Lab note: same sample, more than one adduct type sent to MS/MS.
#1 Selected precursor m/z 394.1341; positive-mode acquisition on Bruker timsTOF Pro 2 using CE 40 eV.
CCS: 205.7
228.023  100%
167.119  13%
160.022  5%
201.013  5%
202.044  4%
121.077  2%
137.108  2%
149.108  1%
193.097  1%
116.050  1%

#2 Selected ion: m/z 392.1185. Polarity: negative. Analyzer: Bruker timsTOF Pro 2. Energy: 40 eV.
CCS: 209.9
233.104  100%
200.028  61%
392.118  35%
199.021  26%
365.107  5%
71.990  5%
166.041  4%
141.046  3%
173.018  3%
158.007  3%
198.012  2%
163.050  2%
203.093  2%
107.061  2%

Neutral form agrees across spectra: 393.1268 from 394.1341 as [M+H]+; 393.1258 from 392.1185 as [M-H]-.
- Proposed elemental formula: C20H19N5O2S
- Main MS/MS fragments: from the [M-H]- precursor, 365.107 C19H17N4O2S-, 200.028 C10H6N3S-
- Give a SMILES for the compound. n1(CC)nccc1C1OCCC1C(=O)Nc1nc(-c2ccc(C#N)cc2)cs1
